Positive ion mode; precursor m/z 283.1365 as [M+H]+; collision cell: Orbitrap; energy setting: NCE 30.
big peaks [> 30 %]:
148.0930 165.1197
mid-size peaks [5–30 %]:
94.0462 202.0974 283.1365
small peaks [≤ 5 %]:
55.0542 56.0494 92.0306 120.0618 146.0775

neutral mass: 282.1292
precursor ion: C13H17F2N4O+
fragments: 202.0974 C11H12N3O+, 165.1197 C7H15F2N2+, 148.0930 C7H12F2N+, 120.0618 C5H8F2N+, 94.0462 C3H6F2N+
formula: C13H16F2N4O
rdbe: 7
groups: amide, tertiary amine, nitrile, piperidine
smiles: N#Cc1ccc(C(=O)NC2CCN(CC(F)F)CC2)[nH]1
